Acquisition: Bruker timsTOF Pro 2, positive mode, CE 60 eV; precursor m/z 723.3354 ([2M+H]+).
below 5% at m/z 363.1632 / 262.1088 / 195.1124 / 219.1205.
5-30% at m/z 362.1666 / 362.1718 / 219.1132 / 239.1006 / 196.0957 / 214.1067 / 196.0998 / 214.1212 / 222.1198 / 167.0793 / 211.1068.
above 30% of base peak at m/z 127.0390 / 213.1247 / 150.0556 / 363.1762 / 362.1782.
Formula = C18H23N3O5
Smiles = COC(=O)C1(C(=O)NC2CCN(C(=O)c3conc3C3CCC3)C2)CC1
